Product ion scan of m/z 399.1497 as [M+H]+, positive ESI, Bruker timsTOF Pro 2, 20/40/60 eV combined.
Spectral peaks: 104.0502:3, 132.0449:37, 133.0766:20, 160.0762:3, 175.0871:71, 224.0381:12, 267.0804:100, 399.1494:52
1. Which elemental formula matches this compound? C20H22N4O3S
2. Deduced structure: Cc1nc2ccccc2n1CCNC(=O)c1ccc(N2CCCS2(=O)=O)cc1
